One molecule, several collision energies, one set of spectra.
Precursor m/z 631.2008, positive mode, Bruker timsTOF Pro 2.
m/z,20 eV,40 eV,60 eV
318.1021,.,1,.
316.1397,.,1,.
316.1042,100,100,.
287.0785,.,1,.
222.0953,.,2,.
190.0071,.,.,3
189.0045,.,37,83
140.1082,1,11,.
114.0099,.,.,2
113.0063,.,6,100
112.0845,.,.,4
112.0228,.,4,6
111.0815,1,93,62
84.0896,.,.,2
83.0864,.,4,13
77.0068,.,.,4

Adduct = [2M+H]+
Formula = C14H21NO3S2
Smiles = CCCC1CC1C(=O)NCc1ccc(S(=O)(=O)CC)s1
